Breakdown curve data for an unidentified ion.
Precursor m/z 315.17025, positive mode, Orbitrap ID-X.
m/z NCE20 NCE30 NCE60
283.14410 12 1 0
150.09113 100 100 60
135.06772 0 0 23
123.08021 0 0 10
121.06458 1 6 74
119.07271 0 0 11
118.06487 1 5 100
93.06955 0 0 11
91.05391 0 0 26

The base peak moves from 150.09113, C9H12NO+, at the lowest energy to 118.06487, C8H8N+, at the highest.
What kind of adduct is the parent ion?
[M+H]+
Which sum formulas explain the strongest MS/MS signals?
283.14410 C17H19N2O2+, 150.09113 C9H12NO+, 135.06772 C8H9NO+, 121.06458 C8H9O+, 119.07271 C8H9N+, 118.06487 C8H8N+, 93.06955 C7H9+, 91.05391 C7H7+
Molecular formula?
C18H22N2O3
What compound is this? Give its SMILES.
COc1ccccc1C(CNC(=O)Nc1cccc(C)c1)OC
